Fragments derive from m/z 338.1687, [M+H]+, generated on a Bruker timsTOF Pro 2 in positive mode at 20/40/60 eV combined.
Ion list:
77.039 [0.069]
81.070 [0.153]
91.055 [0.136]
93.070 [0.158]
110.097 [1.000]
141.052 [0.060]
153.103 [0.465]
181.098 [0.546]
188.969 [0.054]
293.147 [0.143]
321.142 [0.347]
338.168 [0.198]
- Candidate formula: C17H21F2N3O2
- Exam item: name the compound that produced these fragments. rac-(3aR,6aR)-N2-(2,2-difluoro-1-phenylethyl)-octahydrocyclopenta[c]pyrrole-2,3a-dicarboxamide
- Structure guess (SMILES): NC(=O)C12CCCC1CN(C(=O)NC(c1ccccc1)C(F)F)C2
